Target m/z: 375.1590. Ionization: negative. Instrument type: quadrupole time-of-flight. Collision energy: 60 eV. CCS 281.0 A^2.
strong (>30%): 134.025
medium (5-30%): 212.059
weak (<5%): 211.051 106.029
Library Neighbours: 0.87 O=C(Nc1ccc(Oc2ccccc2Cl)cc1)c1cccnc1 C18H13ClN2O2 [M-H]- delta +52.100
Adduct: [M+Cl]-
Candidate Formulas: C19H24N4O2 (-1.0 ppm), C17H29N2O3P (-5.8 ppm), C11H25FN6O5 (+7.5 ppm); 35 CHNOPSFCl formulas within 10 ppm
Formula: C19H24N4O2
Groups: amide; tertiary amine; benzene ring; pyridine; piperazine
Smiles: CN1CCN(CCOc2ccc(NC(=O)c3ccncc3)cc2)CC1
Name: N-{4-[2-(4-methylpiperazin-1-yl)ethoxy]phenyl}pyridine-4-carboxamide
